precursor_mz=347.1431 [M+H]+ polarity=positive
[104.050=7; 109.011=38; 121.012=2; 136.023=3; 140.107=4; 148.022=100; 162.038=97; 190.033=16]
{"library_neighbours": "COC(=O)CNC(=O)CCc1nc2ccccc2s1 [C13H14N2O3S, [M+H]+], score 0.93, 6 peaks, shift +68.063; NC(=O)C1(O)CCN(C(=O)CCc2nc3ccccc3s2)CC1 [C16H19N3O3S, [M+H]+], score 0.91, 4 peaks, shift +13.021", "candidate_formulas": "C11H22N8OS2 (+0.1 ppm), C18H20ClFN4 (-0.7 ppm), C18H22N2O3S (+2.1 ppm); 79 CHNOPSFCl formulas within 10 ppm", "formula": "C18H22N2O3S", "fragments": "190.033 C10H8NOS+; 162.038 C9H8NS+; 148.022 C8H6NS+; 140.107 C8H14NO+; 104.050 C7H6N+", "groups": "carboxylic acid; amide; benzene ring; piperidine; thiazole", "smiles": "O=C(O)CCC1CCCCN1C(=O)CCc1nc2ccccc2s1", "instrument": "Bruker timsTOF Pro 2", "collision_energy": "60 eV", "ccs": "179.0"}
